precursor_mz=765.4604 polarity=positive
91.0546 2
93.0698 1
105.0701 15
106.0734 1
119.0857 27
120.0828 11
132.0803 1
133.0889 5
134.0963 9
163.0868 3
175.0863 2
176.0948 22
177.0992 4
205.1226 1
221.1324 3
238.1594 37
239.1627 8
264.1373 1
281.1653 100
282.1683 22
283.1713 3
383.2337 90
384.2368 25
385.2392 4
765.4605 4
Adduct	[2M+H]+
Formula	C23H30N2O3
Smiles	CCc1ccc(CNC(=O)NCc2ccc(COC3CCOCC3)cc2)cc1
Instrument	Bruker timsTOF Pro 2
Collision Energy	stepped 20/40/60 eV
Ccs	280.4
